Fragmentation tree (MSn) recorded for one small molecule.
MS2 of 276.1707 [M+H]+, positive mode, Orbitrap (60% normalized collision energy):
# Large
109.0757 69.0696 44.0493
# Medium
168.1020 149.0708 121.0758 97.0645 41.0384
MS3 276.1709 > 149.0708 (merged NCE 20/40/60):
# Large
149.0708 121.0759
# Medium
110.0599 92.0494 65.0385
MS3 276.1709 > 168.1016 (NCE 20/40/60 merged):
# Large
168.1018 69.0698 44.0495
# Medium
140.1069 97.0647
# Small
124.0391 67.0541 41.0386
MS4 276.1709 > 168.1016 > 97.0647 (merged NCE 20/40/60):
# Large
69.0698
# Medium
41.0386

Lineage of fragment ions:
C15H22N3O2+ -(C7H13NO)-> C8H9N2O+
C15H22N3O2+ -(C6H8N2)-> C9H14NO2+ -(C3H5NO)-> C6H9O+
Composition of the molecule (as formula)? C15H21N3O2. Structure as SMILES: Cc1ccnc(NC(=O)CN(C)C(=O)C2CCCC2)c1. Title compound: 2-(1-cyclopentyl-N-methylformamido)-N-(4-methylpyridin-2-yl)acetamide.
